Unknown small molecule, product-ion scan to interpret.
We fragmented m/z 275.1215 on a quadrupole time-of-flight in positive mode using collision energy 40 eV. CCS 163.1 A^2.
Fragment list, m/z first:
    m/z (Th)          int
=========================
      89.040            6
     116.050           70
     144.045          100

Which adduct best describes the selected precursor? [M+H]+. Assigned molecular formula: C15H18N2OS. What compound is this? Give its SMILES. CC1SCCN(C(=O)c2ccc3[nH]ccc3c2)C1C.
